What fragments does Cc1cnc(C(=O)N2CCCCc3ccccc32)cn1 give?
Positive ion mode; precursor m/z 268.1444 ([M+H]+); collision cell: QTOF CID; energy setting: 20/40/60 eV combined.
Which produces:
268.1449 100
93.0455 79
121.0406 26
66.0342 11
146.0973 8
95.0612 5
118.0658 5
147.1040 4
132.0813 3
CCS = 158.3
